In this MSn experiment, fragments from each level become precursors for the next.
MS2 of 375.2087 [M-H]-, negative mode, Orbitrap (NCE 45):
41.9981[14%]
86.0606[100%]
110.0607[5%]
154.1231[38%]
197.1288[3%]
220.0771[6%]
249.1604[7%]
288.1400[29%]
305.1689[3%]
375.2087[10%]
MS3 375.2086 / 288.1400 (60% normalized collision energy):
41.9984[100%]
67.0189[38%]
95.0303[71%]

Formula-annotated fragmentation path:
C21H28FN2O3-, minus C4H9NO gives C17H19FNO2-
formula	C21H29FN2O3
smiles	C(=O)(C(C)C)N1CCC(C(=O)NC2(c3ccc(F)cc3)CCOCC2)CC1
name	N-[4-(4-fluorophenyl)oxan-4-yl]-1-(2-methylpropanoyl)piperidine-4-carboxamide
